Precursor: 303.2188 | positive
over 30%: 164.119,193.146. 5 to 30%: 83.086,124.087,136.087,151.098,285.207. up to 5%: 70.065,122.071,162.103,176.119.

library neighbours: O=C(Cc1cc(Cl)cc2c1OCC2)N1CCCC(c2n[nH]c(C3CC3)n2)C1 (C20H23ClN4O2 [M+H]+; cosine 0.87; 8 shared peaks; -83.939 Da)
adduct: [M+H]+
candidate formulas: C17H26N4O (+2.9 ppm), C17H34S2 (+4.4 ppm), C12H26F4N4 (+7.2 ppm), C16H30O5 (+7.3 ppm); 9 CHNOPSFCl formulas within 10 ppm
formula: C17H26N4O
neutral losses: H2O (water) to 285.207
smiles: O=C(C1CCCCC1)N1CCCC(c2nncn2C2CC2)C1
instrument: Bruker timsTOF Pro 2
collision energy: 40 eV
ccs: 174.7
